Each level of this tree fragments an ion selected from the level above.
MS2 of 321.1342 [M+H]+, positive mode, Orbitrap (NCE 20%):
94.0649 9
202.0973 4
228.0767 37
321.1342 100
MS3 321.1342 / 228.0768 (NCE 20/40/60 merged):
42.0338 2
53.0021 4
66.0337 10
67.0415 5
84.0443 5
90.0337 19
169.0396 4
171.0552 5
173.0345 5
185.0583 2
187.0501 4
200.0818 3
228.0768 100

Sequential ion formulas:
C18H17N4O2+, minus C6H7N gives C12H10N3O2+
{"formula": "C18H16N4O2", "smiles": "Cn1nc(-c2cccc(NC(=O)Nc3ccccc3)c2)ccc1=O"}
